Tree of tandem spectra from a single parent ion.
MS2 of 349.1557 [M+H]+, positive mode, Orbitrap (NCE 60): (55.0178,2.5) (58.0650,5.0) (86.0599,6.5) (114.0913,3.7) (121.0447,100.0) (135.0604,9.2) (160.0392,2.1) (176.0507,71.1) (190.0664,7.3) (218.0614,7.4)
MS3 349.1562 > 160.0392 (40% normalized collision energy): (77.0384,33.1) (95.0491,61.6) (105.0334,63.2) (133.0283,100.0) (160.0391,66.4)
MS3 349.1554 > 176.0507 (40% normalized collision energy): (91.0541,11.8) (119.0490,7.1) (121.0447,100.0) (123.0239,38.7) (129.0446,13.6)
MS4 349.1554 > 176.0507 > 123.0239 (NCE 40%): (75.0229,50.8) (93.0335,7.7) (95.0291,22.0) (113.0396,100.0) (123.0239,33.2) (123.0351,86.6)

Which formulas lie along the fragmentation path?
C18H22FN2O4+ -(C8H15NO3)-> C10H7FNO+
FORMULA	C18H21FN2O4
SMILES	O=C(CCc1ncc(-c2ccccc2F)o1)N1CCOCC1CCO
